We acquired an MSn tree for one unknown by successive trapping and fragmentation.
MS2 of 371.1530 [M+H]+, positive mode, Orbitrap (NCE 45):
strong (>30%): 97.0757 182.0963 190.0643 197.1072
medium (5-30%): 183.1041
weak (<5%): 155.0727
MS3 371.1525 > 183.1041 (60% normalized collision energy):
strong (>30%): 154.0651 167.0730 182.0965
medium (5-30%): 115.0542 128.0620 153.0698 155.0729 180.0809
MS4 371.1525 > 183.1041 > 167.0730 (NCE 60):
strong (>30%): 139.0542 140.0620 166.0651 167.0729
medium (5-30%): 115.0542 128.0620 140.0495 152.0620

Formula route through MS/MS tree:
C19H23N4O2S+ -(C6H10N3O2S)-> C13H13N+ -(CH4)-> C12H9N+
Elemental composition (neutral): C19H22N4O2S. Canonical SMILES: Cc1cnn(C)c1S(=O)(=O)N(C)C(C)c1cccc(-c2ccncc2)c1.
